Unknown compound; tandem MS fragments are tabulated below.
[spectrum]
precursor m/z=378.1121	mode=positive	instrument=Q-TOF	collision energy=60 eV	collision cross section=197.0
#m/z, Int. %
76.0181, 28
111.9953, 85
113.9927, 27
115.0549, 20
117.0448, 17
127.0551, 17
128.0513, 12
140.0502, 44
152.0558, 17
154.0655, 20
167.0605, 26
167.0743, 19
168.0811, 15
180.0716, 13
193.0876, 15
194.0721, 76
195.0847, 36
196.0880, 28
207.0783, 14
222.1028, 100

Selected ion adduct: [M+H]+
Ion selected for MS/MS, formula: C20H17ClN5O+
Q: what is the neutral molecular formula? C20H16ClN5O
Proposed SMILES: CCn1ncc2c(C(=O)Nc3ccc(Cl)cn3)cc(-c3ccccc3)nc21
